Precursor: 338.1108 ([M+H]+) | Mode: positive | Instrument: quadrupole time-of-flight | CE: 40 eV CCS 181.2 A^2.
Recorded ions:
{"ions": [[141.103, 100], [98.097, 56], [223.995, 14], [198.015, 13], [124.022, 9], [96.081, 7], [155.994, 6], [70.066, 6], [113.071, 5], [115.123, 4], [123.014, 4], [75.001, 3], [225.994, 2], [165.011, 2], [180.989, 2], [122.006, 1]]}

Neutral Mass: 337.1031
Formula: C14H19N5OS2
Rdbe: 8
Groups: tertiary amine; urea; piperidine; thiophene
Smiles: Cc1ccsc1-c1nsc(NC(=O)NC2CCN(C)CC2)n1
